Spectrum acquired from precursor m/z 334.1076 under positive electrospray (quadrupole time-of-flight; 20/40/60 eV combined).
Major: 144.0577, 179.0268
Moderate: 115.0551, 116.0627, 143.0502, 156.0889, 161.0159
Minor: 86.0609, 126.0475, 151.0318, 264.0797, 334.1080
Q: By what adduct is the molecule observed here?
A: [M+H]+
Q: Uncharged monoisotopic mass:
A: 333.0993
Q: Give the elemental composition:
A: C15H16ClN5O2
Q: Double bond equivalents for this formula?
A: 10
Q: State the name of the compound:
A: rac-4-[(1R,2R)-2-(2-chlorophenyl)cyclopropanecarbonyl]-3-(1H-1,2,3,4-tetrazol-5-yl)morpholine
Q: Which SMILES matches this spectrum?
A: O=C(C1CC1c1ccccc1Cl)N1CCOCC1c1nnn[nH]1
